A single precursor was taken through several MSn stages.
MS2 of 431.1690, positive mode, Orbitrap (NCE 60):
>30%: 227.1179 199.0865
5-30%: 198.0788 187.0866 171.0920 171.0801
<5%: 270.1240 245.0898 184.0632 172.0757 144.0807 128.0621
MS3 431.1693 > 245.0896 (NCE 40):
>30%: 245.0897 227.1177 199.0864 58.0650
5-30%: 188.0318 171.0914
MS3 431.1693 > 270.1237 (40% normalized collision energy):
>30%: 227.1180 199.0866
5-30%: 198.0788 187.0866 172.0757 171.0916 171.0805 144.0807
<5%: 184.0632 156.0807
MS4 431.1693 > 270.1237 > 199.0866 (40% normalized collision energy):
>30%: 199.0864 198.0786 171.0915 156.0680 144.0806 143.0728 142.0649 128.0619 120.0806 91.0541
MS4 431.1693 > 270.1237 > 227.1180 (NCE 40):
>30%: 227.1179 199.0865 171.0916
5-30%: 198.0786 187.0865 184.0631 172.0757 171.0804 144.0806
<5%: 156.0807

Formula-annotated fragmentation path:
C22H22F3N4O2+ -(C11H10N2O)-> C11H12F3N2O+
C22H22F3N4O2+ -(C7H6F3N)-> C15H16N3O2+ -(C3H5NO)-> C12H11N2O+
C22H22F3N4O2+ -(C7H6F3N)-> C15H16N3O2+ -(CHNO)-> C14H15N2O+
- Which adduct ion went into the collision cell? [M+H]+
- Neutral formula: C22H21F3N4O2
- Putative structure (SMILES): Cc1ccc(-c2ccc(=O)n(CCCNC(=O)Nc3cccc(C(F)(F)F)c3)n2)cc1
